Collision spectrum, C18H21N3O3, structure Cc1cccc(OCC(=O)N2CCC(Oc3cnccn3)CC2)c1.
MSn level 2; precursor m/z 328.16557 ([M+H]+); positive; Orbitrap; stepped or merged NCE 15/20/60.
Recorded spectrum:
42.03366  7 [C2H4N+], 82.06472  9 [C5H8N+], 83.07251  12 [C5H9N+], 84.08044  11 [C5H10N+], 91.05380  14 [C7H7+], 93.06945  13 [C7H9+]
96.08040  8 [C6H10N+], 97.03927  6 [C4H5N2O+], 109.06434  15 [C7H9O+], 119.05993  7 [C7H7N2+], 121.06440  27 [C8H9O+], 178.08612  16 [C10H12NO2+]
190.08598  16 [C11H12NO2+], 204.13816  12 [C13H18NO+], 232.13311  100 [C14H18NO2+], 328.16542  13 [C18H22N3O3+]
